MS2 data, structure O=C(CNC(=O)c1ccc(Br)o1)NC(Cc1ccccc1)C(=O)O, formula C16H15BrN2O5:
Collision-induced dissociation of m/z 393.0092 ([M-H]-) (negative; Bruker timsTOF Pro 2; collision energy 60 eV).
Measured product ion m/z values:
Major (over 30%): 78.919 [Br-] | Moderate (5 to 30%): 99.020 [C3H3N2O2-] / 103.054 [C8H7-] | Minor (up to 5%): 118.067 [C8H8N-] / 116.052 [C8H6N-] / 147.044 [C9H7O2-]
